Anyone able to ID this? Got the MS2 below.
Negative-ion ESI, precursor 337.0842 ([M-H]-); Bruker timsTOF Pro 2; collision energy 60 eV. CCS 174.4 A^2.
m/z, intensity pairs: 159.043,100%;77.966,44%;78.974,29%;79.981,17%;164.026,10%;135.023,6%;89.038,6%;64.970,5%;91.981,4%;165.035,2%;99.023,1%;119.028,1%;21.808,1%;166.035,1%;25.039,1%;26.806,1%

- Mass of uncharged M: 338.0912
- Proposed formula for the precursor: C13H16F3N2O3S-
- Determine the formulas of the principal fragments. 164.026 C4H8N2O3S-, 159.043 C8H6F3-, 135.023 C3H7N2O2S-, 89.038 C7H5-, 79.981 H2NO2S-, 78.974 HNO2S-, 77.966 NO2S-, 64.970 HO2S-
- Give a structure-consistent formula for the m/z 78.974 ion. HNO2S-
- Neutral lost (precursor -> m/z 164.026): C9H8F3
- What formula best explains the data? C13H17F3N2O3S
- Unsaturation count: 5
- Which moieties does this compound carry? sulfonamide, benzene ring, morpholine, trifluoromethyl
- Structure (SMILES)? O=S(=O)(NCCc1ccc(C(F)(F)F)cc1)N1CCOCC1
